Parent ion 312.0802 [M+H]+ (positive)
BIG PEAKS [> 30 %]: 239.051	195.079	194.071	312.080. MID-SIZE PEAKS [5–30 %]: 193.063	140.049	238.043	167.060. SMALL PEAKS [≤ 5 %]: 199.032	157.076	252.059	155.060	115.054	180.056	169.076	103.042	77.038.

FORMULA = C16H13N3O2S
FRAGMENTS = 238.043 C13H8N3S+, 194.071 C12H8N3+, 193.063 C12H7N3+
GROUPS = ester, methoxy, nitrile, thioether, benzene ring, pyridine, imidazole
SMILES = COC(=O)CSc1cc(C)c(C#N)c2nc3ccccc3n12
INSTRUMENT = Orbitrap ID-X, MSn scans merged into one pseudo-MS2
COLLISION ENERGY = merged NCE 20/40/45/60
